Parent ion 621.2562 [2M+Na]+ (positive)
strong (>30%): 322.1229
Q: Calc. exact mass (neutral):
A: 299.1333
Q: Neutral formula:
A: C15H19F2NO3
Q: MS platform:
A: Bruker timsTOF Pro 2
Q: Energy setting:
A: 40 eV
Q: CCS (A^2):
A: 229.8
